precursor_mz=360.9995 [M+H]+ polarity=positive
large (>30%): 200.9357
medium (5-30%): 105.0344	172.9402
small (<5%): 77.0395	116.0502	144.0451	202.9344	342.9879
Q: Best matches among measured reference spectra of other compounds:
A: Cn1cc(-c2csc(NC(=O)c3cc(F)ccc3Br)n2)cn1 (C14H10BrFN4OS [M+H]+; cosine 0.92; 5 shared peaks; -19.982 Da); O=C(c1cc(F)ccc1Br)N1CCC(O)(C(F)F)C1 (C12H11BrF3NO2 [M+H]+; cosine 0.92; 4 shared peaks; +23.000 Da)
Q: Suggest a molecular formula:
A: C16H10BrFN2O2
Q: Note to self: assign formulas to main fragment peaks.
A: 200.9357 C7H3BrFO+; 172.9402 C6H3BrF+
Q: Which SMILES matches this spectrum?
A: c1(-c2cc(NC(=O)c3cc(F)ccc3Br)no2)ccccc1
Q: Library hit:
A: 2-bromo-5-fluoro-N-(5-phenyl-1,2-oxazol-3-yl)benzamide
Q: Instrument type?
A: Bruker timsTOF Pro 2
Q: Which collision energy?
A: 40 eV
Q: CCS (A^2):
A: 171.3
